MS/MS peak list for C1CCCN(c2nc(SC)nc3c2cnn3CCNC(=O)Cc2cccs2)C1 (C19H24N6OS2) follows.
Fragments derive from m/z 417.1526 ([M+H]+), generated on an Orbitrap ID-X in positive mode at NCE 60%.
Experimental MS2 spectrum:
44.049 2
97.010 25
125.005 3
168.047 15
220.119 12
250.112 100
276.128 19
293.154 7
